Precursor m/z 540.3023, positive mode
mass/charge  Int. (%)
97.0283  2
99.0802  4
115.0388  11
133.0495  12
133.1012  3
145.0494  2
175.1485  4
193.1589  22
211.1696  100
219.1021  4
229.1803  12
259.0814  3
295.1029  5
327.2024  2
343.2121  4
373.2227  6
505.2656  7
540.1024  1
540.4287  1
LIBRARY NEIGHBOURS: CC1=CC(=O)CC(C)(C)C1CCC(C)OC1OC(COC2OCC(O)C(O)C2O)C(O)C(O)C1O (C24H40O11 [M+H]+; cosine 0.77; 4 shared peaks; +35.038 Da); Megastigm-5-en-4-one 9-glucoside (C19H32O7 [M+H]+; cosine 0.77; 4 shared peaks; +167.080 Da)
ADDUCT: [M+NH4]+
CANDIDATE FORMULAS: C24H42O12 (+1.6 ppm), C32H40FO3P (-2.7 ppm), C23H45F3O5S2 (+4.6 ppm); 127 CHNOPSFCl formulas within 5 ppm
FORMULA: C24H42O12
PRECURSOR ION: C24H46NO12+
SMILES: CC1CCC2(O1)C(C)(C)CC(OC1OC(COC3OCC(O)(CO)C3O)C(O)C(O)C1O)CC2(C)O
INSTRUMENT: Orbitrap ID-X
COLLISION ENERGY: 20% (normalized)
